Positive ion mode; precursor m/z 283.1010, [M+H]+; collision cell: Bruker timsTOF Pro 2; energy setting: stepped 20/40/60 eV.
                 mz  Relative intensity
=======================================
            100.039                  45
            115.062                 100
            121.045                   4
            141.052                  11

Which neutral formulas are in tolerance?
C10H17F2N2O3P (-2.7 ppm), C12H12F2N4O2 (+3.2 ppm), C12H15FN4OS (-4.7 ppm), C7H13ClF2N8 (+6.2 ppm), C9H19ClN4O2S (+7.1 ppm); 32 CHNOPSFCl formulas within 10 ppm
Elemental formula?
C12H12F2N4O2
Major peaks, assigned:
141.052 C8H7F2+; 115.062 C3H7N4O+
Proposed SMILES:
COc1nc(NC(=O)C(C)c2c(F)cccc2F)n[nH]1
What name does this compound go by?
2-(2,6-difluorophenyl)-N-(5-methoxy-1H-1,2,4-triazol-3-yl)propanamide
